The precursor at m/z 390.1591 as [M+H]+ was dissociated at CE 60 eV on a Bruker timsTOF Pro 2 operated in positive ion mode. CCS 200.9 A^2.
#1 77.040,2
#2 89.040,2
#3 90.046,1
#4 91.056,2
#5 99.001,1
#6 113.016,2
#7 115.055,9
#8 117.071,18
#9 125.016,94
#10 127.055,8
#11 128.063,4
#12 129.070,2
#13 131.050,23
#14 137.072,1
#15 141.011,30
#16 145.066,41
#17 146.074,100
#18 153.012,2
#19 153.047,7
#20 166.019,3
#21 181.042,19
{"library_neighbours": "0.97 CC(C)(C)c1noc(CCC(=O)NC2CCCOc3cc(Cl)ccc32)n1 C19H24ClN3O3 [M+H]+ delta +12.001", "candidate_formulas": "C13H23F4N5O2S (+2.5 ppm), C20H24ClN3O3 (+3.1 ppm), C17H24FNO8 (+8.3 ppm), C12H29FN5O2PS2 (+8.7 ppm); 104 CHNOPSFCl formulas within 10 ppm", "formula": "C20H24ClN3O3", "fragments": "145.066 C10H9O+, 141.011 C7H6ClO+, 125.016 C7H6Cl+", "diagnostic_ions": "125.016 = chlorobenzyl; 77.040 = phenyl", "smiles": "O=C(CCc1nc(C2CCCC2)no1)NC1CCCOc2cc(Cl)ccc21"}
